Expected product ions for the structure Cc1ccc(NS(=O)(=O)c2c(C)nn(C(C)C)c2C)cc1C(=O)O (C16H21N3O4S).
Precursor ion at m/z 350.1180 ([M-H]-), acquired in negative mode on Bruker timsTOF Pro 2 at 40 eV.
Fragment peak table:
30-100%:
95.0619 [C5H7N2-], 137.1087 [C8H13N2-], 158.0157 [C5H6N2O2S-], 201.0705 [C8H13N2O2S-], 264.0827 [C12H14N3O2S-]
5-30%:
94.0542 [C5H6N2-], 105.0589 [C7H7N-], 110.0496, 121.0777 [C7H9N2-], 216.0803 [C8H14N3O2S-], 306.1290 [C15H20N3O2S-]
0-5%:
104.0511 [C7H6N-], 199.1122
CCS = 177.9
